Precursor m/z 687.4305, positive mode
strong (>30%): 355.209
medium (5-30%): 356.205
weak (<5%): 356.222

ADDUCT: [2M+Na]+
NEUTRAL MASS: 332.2212
FORMULA: C18H28N4O2
PRECURSOR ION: C36H56N8NaO4+
INSTRUMENT: Bruker timsTOF Pro 2
COLLISION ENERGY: 20 eV
CCS: 265.3
